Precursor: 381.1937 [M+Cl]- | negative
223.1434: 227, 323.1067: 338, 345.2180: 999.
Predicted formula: C20H30N2O3. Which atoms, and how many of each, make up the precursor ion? C20H30ClN2O3-. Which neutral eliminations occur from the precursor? ClH (hydrogen chloride) to 345.2180. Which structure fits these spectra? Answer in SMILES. O=C(NC1COCC1NC(=O)C1CCC=CCC1)C1CCC=CCC1. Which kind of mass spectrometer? Orbitrap ID-X. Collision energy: NCE 30.
